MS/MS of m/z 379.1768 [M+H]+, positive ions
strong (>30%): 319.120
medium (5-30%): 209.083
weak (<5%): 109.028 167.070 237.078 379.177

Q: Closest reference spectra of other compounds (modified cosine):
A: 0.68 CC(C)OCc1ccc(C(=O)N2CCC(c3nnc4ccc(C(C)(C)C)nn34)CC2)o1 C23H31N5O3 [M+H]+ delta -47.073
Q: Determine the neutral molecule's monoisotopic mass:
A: 378.1703
Q: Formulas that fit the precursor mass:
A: C13H24ClFN8O2 (+0.1 ppm), C15H29F3O5S (+2.0 ppm), C18H23FN4O4 (-2.1 ppm); 45 CHNOPSFCl formulas within 5 ppm
Q: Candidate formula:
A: C18H23FN4O4
Q: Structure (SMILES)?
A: Cc1nc(N2CCN(C(=O)c3ccc(COC(C)C)o3)CC2)[nH]c(=O)c1F
Q: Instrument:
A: Orbitrap ID-X
Q: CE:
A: NCE 20%
